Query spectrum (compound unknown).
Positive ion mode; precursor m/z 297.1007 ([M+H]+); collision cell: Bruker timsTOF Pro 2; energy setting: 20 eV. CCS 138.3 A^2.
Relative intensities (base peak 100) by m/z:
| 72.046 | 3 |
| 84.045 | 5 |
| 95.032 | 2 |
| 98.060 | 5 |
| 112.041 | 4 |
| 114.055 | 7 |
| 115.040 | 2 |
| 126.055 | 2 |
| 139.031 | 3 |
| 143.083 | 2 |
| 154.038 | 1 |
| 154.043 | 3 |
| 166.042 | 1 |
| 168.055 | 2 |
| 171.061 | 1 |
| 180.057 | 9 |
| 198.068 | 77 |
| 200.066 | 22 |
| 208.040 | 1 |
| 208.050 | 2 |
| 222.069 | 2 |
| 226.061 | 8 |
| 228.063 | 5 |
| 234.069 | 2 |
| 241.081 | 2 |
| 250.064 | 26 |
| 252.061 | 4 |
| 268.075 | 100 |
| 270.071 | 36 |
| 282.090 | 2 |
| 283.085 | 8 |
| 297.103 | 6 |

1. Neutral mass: 296.0928
2. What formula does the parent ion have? C14H18ClN2O3+
3. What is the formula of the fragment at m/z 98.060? C5H8NO+
4. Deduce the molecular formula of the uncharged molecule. C14H17ClN2O3
5. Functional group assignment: amide, alcohol, secondary amine, benzene ring, morpholine, aryl chloride
6. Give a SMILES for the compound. C1NCC1(O)C(=O)N1CCOC(c2cccc(Cl)c2)C1
